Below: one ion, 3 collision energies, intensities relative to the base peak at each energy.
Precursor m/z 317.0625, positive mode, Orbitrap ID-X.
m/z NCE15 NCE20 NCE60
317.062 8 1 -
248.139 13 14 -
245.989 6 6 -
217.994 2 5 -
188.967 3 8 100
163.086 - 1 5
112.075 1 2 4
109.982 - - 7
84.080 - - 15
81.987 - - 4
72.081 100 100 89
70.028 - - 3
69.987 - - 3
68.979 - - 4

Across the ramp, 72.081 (C4H10N+) is the base peak at the low end and 188.967 (C6H5O3S2+) at the high end.
{"adduct": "[M+H]+", "formula": "C12H16N2O4S2", "smiles": "N(CC(=O)N1CCCC1)C(=O)c1csc(S(C)(=O)=O)c1"}
